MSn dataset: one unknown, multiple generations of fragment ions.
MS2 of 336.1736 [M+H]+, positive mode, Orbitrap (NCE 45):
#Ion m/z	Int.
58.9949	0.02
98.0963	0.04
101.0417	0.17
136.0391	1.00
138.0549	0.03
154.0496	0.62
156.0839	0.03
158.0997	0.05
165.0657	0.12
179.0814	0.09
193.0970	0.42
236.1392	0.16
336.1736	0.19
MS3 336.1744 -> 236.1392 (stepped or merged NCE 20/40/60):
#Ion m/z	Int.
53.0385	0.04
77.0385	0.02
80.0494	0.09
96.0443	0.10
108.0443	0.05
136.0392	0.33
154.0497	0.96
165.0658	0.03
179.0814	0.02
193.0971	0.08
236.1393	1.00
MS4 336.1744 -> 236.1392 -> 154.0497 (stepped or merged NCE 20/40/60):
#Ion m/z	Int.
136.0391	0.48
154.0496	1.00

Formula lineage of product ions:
C17H26N3O2S+ -(C5H8S)-> C12H18N3O2+
Which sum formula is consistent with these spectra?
C17H25N3O2S
Any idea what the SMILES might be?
Cn1cccc(C(=O)N2CCCN(C3CCSCC3)CC2)c1=O
